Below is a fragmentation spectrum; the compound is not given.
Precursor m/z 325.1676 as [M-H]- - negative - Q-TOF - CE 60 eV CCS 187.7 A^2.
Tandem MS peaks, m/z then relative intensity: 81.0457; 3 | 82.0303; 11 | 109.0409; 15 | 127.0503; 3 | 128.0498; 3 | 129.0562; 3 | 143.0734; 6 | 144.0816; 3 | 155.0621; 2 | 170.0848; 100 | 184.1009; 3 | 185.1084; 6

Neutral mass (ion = [M-H]-): 325.1676 + 1.0073 = 326.1749 Da.
At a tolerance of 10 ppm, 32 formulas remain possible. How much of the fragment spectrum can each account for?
C15H23FN4O3 -1.7 ppm, 100%
C18H22N4O2 +1.8 ppm, 98%
C16H27N2O3P -3.2 ppm, 99%
C11H19FN10O +6.6 ppm, 98%
Equal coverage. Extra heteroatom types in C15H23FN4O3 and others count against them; C18H22N4O2 stands (+1.8 ppm, RDBE 10).
Main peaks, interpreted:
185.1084 C12H13N2-, loss of C6H8N2O2
170.0848 C11H10N2-, loss of C7H11N2O2
143.0734 C10H9N-, loss of C8H12N3O2
127.0503 C5H7N2O2-, loss of C13H14N2
109.0409 C5H5N2O-, loss of C13H16N2O
82.0303 C4H4NO-, loss of C14H17N3O
81.0457 C4H5N2-, loss of C14H16N2O2
Pieces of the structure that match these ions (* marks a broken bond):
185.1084 *Cc1ccc(-n2nc(C)cc2C)cc1
170.0848 *c1ccc(-n2nc(C)cc2C)cc1
127.0503 *NC(=O)C1CCC(=O)N1
82.0303 *C1CCC(=O)N1
Annotated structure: N-{2-[4-(3,5-dimethyl-1H-pyrazol-1-yl)phenyl]ethyl}-5-oxopyrrolidine-2-carboxamide (C18H22N4O2), Cc1cc(C)n(-c2ccc(CCNC(=O)C3CCC(=O)N3)cc2)n1
